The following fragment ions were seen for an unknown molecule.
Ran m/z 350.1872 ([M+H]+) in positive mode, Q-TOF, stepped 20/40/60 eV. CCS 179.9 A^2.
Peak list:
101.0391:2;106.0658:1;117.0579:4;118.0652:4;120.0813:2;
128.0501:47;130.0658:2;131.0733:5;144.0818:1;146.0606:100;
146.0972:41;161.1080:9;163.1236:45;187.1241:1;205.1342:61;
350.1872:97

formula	C21H23N3O2
groups	amide; lactam; benzene ring; pyridine; piperidine
smiles	O=C1CC(CC(=O)N2CCC(c3ccccn3)CC2)c2ccccc2N1
name	4-{2-oxo-2-[4-(pyridin-2-yl)piperidin-1-yl]ethyl}-1,2,3,4-tetrahydroquinolin-2-one
